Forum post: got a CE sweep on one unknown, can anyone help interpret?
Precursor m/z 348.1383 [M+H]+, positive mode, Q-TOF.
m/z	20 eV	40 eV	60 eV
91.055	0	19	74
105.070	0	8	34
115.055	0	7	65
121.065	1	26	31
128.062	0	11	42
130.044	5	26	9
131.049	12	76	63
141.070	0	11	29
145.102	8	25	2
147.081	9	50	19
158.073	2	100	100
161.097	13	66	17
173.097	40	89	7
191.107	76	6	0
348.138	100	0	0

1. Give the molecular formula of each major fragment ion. 191.107 C12H15O2+; 173.097 C12H13O+; 161.097 C11H13O+; 147.081 C10H11O+; 145.102 C11H13+; 141.070 C11H9+; 131.049 C9H7O+; 130.044 C4H8N3S+
2. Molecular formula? C17H21N3O3S
3. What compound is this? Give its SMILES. c1ccc(OC)c(C2(C(=O)Nc3nnc(CC)s3)CCOCC2)c1
